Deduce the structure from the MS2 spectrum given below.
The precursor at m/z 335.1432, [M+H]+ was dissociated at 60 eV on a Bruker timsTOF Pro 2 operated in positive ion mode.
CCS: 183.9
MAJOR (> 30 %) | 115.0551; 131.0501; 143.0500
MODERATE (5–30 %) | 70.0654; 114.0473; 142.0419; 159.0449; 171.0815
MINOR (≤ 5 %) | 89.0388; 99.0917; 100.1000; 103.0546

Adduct [M+H]+ -> M = 335.1432 - 1.0073 = 334.1359 Da
Formula: C17H22N2O3S, +2.4 ppm, RDBE 8 (one of 63 candidates at 10 ppm).
Given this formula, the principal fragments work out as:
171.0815 C12H11O+, loss of C5H12N2O2S
143.0500 C10H7O+, loss of C7H16N2O2S
142.0419 C10H6O+, loss of C7H17N2O2S
115.0551 C9H7+, loss of C8H16N2O3S
114.0473 C9H6+, loss of C8H17N2O3S
99.0917 C5H11N2+, loss of C12H12O3S
70.0654 C4H8N+, loss of C13H15NO3S
Substructures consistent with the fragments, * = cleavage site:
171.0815 *c1ccc2cc(OCC)ccc2c1
143.0500 *Oc1ccc2cc(*)ccc2c1
142.0419 *Oc1ccc2cc(*)ccc2c1
99.0917 *N1CCN(C)CC1
Conclusion: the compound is CCOc1ccc2cc(S(=O)(=O)N3CCN(C)CC3)ccc2c1, formula C17H22N2O3S.
